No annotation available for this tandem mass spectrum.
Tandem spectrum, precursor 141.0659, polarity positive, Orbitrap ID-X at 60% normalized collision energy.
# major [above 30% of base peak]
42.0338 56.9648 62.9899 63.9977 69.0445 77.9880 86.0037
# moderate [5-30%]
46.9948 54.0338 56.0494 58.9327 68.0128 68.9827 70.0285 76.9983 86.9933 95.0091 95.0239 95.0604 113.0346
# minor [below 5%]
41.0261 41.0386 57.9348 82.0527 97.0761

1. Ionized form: [M+H]+
2. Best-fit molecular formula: C6H8N2O2
3. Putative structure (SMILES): CCn1cc(C(=O)O)cn1
